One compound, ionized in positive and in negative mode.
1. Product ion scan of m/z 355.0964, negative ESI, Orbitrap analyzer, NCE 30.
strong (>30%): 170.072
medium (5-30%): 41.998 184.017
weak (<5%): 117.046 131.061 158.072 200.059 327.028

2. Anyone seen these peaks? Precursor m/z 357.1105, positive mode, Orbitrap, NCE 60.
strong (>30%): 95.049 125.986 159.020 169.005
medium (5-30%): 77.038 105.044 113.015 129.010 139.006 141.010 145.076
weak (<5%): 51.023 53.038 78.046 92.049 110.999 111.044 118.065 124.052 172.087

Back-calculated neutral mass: 356.1037 from 355.0964 as [M-H]-; 356.1032 from 357.1105 as [M+H]+.
Formula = C18H17ClN4O2
Fragments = from the [M-H]- precursor, 184.017 C8H7ClNO2-, 170.072 C10H8N3-, 158.072 C9H8N3-, 41.998 CNO-
Smiles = COc1cc(Cl)cc(C(=O)NCCc2cnn(-c3ccccc3)n2)c1
